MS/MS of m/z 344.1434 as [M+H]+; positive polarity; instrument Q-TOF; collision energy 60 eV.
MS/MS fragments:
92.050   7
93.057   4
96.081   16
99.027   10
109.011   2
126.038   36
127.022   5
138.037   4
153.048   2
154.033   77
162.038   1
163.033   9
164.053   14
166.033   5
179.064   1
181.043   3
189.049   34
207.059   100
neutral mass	343.1354
formula	C18H21N3O2S
rdbe	10
groups	tertiary amine; pyrrolidine; thiophene; pyrimidine
smiles	Cc1sc2nc(C(C)N3CC4C5C=CC(O5)C4C3)[nH]c(=O)c2c1C
